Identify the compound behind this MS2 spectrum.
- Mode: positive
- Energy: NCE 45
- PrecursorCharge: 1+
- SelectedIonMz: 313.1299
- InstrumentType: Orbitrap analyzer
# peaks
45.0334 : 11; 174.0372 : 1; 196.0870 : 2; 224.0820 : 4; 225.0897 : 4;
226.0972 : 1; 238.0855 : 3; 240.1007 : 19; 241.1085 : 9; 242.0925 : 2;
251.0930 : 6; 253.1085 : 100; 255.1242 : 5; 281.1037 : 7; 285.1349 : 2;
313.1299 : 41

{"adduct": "[M+H]+", "formula": "C16H16N4O3", "smiles": "COCC(=O)Nc1ccc(-c2cn3nc(OC)ccc3n2)cc1"}
